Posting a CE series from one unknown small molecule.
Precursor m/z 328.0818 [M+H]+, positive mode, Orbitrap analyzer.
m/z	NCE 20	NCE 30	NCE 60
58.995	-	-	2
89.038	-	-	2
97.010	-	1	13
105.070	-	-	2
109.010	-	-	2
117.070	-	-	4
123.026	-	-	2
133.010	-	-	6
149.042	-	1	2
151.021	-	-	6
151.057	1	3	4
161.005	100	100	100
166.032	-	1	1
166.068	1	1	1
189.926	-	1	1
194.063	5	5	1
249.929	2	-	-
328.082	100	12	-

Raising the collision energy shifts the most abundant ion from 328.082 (C18H18NOS2+) to 161.005 (C9H5OS+).
So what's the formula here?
C18H17NOS2
Deduced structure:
O=C(c1cc2ccccc2s1)N1CCC(c2ccsc2)CC1
